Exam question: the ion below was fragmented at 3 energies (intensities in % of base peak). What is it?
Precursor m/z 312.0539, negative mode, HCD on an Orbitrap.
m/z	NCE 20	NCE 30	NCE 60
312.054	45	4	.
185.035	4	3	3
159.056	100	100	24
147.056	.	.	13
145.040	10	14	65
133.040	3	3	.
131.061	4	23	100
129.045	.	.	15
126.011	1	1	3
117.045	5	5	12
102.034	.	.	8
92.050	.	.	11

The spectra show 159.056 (C9H7N2O-) as the strongest signal at low energy, with 131.061 (C8H7N2-) taking its place at high energy.
{"adduct": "[M-H]-", "formula": "C16H12ClN3O2", "smiles": "n1(CC(=O)Nc2ccc(Cl)cc2)c(=O)cnc2ccccc21"}
